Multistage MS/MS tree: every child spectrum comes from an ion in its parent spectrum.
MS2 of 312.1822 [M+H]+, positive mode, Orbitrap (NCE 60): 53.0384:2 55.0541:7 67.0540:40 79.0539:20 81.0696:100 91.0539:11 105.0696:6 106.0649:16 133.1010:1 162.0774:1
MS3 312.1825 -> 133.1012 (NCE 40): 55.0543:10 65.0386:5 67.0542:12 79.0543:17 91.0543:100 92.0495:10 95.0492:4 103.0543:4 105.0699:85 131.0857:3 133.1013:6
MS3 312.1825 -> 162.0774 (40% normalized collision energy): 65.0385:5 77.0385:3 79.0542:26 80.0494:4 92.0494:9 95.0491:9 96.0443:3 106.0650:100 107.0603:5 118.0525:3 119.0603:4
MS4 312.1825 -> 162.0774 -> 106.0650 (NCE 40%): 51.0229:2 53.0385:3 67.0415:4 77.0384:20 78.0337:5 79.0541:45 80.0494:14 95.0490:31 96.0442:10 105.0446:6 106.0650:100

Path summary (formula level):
C17H22N5O+ -(C7H9N5O)-> C10H13+
C17H22N5O+ -(C10H14O)-> C7H8N5+ -(N4)-> C7H8N+
{"formula": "C17H21N5O", "smiles": "O=C(Nc1ccccc1-c1nn[nH]n1)C1CCC(C2CC2)CC1"}
